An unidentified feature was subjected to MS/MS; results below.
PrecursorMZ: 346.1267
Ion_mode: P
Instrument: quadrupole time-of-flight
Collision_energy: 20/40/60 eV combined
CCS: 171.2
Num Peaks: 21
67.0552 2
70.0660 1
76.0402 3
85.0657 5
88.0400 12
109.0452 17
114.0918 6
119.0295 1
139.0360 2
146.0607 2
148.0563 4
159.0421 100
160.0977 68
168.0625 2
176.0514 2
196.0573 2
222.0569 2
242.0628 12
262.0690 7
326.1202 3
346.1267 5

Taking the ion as [M+H]+, the neutral mass is 346.1267 - 1.0073 = 345.1194 Da.
Mass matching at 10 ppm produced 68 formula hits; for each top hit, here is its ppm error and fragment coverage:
C16H18F3NO4 +1.8 ppm, 100%
C14H15N7O4 +2.5 ppm, 90%
C10H20FN3O9 +3.1 ppm, 89%
C10H19F3N5O3P +4.8 ppm, 96%
We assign C16H18F3NO4, which fits the MS/MS peaks best (+1.8 ppm; RDBE = 7).
The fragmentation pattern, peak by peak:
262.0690 C11H11F3NO3+, loss of C5H8O
242.0628 C11H10F2NO3+, loss of C5H9FO
160.0977 C7H14NO3+, loss of C9H5F3O
159.0421 C8H6F3+, loss of C8H13NO4
114.0918 C6H12NO+, loss of C10H7F3O3
109.0452 C7H6F+, loss of C9H13F2NO4
88.0400 C3H6NO2+, loss of C13H13F3O2
85.0657 C5H9O+, loss of C11H10F3NO3
76.0402 C2H6NO2+, loss of C14H13F3O2
Bond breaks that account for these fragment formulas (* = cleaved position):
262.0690 *N(CC(=O)O)C(=O)Cc1ccccc1C(F)(F)F
160.0977 *N(CC(=O)O)C1CCOCC1
159.0421 *Cc1ccccc1C(F)(F)F
114.0918 *CN(*)C1CCOCC1
In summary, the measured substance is O=C(O)CN(C(=O)Cc1ccccc1C(F)(F)F)C1CCOCC1, of composition C16H18F3NO4.
